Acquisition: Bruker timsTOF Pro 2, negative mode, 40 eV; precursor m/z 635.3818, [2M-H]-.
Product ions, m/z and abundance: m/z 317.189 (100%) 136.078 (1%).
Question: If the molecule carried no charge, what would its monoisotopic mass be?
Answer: 318.1943
Question: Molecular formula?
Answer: C18H26N2O3
Question: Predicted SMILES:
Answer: CC(NC(=O)NC1CCOC12CCCCC2)c1cccc(O)c1
